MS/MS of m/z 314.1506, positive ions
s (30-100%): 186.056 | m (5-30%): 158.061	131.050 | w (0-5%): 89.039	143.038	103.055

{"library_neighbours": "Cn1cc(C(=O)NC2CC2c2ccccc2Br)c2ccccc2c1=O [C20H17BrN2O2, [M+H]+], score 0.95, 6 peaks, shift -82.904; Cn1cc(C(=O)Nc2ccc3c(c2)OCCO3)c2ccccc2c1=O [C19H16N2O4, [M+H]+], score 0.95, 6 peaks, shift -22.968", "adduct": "[M+H]+", "formula": "C17H19N3O3", "fragments": "186.056 C11H8NO2+; 158.061 C10H8NO+", "smiles": "C1C(C)C(C(N)=O)CN1C(=O)c1cn(C)c(=O)c2ccccc12", "name": "(3S,4S)-4-methyl-1-(2-methyl-1-oxo-1,2-dihydroisoquinoline-4-carbonyl)pyrrolidine-3-carboxamide", "instrument": "Bruker timsTOF Pro 2", "collision_energy": "40 eV", "ccs": "173.7"}
